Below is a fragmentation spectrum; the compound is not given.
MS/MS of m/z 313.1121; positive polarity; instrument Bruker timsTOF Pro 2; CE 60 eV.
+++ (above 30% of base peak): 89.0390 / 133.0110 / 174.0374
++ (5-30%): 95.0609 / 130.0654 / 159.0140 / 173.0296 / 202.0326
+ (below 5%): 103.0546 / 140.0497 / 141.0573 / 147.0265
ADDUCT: [M+H]+
FORMULA: C16H16N4OS
SMILES: Cc1nc(-c2ccc(C(=O)NCCc3ncc[nH]3)cc2)cs1
